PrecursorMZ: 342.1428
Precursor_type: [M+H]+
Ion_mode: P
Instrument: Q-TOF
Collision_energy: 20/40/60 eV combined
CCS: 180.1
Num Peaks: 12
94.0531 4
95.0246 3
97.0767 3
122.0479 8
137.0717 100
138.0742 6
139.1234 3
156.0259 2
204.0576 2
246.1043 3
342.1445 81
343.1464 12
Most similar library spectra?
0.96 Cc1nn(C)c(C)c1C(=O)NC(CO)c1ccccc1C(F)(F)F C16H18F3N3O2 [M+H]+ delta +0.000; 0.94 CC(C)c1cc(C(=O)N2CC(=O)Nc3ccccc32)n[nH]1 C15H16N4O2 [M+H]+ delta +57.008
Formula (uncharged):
C16H18F3N3O2
What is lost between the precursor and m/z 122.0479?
C10H13F3NO
Name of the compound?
N-[2-(difluoromethoxy)-4-fluorophenyl]-1-ethyl-3-(propan-2-yl)-1H-pyrazole-5-carboxamide
2D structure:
CCn1nc(C(C)C)cc1C(=O)Nc1ccc(F)cc1OC(F)F
